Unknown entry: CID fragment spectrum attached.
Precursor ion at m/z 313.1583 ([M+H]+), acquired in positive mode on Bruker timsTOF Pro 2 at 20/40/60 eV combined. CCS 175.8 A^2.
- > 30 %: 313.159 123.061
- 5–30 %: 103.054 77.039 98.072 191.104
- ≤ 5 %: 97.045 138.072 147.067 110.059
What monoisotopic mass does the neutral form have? 312.1499. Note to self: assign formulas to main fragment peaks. 191.104 C8H11N6+, 123.061 C8H8F+, 103.054 C8H7+, 98.072 C4H8N3+, 77.039 C6H5+. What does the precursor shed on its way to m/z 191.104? C8H7F. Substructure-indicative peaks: 77.039 = phenyl. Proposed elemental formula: C16H17FN6. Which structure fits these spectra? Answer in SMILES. Cc1cc(N)n(-c2cc(NCc3ccc(C)c(F)c3)ncn2)n1. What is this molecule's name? 6-(5-amino-3-methyl-1H-pyrazol-1-yl)-N-[(3-fluoro-4-methylphenyl)methyl]pyrimidin-4-amine.
